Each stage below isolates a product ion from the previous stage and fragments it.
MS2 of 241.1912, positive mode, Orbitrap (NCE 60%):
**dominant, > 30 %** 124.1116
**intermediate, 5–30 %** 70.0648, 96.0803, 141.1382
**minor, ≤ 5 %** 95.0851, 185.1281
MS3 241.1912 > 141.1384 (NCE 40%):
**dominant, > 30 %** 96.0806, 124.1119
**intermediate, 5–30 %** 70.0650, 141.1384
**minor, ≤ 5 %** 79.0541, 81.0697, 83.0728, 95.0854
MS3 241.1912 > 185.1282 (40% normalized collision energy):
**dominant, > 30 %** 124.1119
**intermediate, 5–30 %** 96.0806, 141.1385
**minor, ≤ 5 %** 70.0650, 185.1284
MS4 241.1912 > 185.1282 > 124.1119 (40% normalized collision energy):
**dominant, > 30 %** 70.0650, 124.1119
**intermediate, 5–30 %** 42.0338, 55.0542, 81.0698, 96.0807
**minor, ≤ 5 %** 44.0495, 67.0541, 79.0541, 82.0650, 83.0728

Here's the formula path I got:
C13H25N2O2+ -(C5H8O2)-> C8H17N2+
C13H25N2O2+ -(C4H8)-> C9H17N2O2+ -(CH3NO2)-> C8H14N+
Q: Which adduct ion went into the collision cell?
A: [M+H]+
Q: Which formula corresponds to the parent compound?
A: C13H24N2O2
Q: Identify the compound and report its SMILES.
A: CC(C)(C)OC(=O)N1CCCC12CCCNC2
